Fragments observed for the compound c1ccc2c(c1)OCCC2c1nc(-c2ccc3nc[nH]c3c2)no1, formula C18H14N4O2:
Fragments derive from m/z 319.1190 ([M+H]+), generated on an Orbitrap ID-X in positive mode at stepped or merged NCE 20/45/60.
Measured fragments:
84.0807 = 2 | 105.0445 = 3 | 105.0697 = 6 |
117.0445 = 2 | 118.0524 = 18 | 132.0555 = 2 |
133.0648 = 4 | 144.0556 = 100 | 150.0424 = 3 |
159.0666 = 16 | 160.0506 = 27 | 213.0775 = 3 |
291.0885 = 7 | 319.1192 = 94
